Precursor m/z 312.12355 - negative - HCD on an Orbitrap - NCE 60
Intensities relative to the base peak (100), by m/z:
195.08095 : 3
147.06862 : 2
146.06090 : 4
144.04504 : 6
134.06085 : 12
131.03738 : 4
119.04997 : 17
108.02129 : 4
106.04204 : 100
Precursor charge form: [M-H]-. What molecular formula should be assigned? C18H19NO4. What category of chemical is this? Carboxylic acids and derivatives / Amino acids, peptides, and analogues. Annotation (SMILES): COc1ccccc1CC(C(=O)O)N(C)C(=O)c1ccccc1.
